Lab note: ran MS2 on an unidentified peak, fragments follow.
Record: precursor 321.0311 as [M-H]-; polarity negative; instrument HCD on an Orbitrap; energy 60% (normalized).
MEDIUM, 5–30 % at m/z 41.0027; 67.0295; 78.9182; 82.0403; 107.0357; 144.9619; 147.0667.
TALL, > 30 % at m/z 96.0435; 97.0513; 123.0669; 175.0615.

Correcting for [M-H]-, the parent compound comes out at 321.0311 + 1.0073 = 322.0384 Da.
56 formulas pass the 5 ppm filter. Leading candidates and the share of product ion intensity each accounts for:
C9H11FN4O6S +0.1 ppm, 95%
C12H8ClFN6O2 +0.8 ppm, 95%
C13H12ClN4O2P -0.8 ppm, 95%
C11H8FN6O3P +1.3 ppm, 95%
C14H12Cl2N4O -1.4 ppm, 95%
Equal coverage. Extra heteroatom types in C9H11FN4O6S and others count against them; C14H12Cl2N4O stands (-1.4 ppm, RDBE 10).
Diagnostic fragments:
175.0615 C8H7N4O-, loss of C6H4Cl2
147.0667 C7H7N4-, loss of C7H4Cl2O
97.0513 C3H5N4-, loss of C11H6Cl2O
96.0435 C3H4N4-, loss of C11H7Cl2O
67.0295 C3H3N2-, loss of C11H8Cl2N2O
Fragments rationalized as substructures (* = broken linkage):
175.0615 *c1ccc(CNc2n[nH]c(C)n2)o1
97.0513 *Nc1n[nH]c(C)n1
96.0435 *Nc1n[nH]c(C)n1
Match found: C14H12Cl2N4O / Cc1nc(NCc2ccc(-c3cc(Cl)cc(Cl)c3)o2)n[nH]1
